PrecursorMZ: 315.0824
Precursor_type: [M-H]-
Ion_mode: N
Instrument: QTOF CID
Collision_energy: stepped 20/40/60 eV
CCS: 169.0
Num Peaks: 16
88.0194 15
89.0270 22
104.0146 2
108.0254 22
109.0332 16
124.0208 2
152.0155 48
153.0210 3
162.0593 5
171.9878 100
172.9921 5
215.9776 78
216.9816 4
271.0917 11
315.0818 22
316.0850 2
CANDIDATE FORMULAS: C21H13FO2 (-0.9 ppm), C13H17FN2O4S (+1.2 ppm), C10H21O9P (-8.4 ppm); 65 CHNOPSFCl formulas within 10 ppm
FORMULA: C13H17FN2O4S
SMILES: CC1CCN(S(=O)(=O)Nc2ccc(F)c(C(=O)O)c2)CC1
